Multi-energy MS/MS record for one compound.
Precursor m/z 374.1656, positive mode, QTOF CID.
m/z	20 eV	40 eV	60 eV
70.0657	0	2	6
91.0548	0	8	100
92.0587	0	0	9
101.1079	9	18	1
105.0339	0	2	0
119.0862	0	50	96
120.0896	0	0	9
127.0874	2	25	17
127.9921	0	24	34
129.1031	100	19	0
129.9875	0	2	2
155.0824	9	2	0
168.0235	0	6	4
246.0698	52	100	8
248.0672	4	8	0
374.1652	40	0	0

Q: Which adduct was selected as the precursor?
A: [M+H]+
Q: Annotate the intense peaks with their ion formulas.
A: 246.0698 C12H12N3OS+; 129.1031 C6H13N2O+; 127.9921 C3H2N3OS+; 127.0874 C6H11N2O+; 119.0862 C9H11+; 101.1079 C5H13N2+
Q: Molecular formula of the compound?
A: C18H23N5O2S
Q: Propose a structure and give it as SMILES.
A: CN1CCCN(C(=O)Nc2nnc(C(C)(C)c3ccccc3)s2)CC1=O
